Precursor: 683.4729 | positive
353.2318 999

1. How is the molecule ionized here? [2M+Na]+
2. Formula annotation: C19H30N4O
3. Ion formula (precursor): C38H60N8NaO2+
4. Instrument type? Bruker timsTOF Pro 2
5. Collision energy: 60 eV
6. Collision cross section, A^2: 277.6
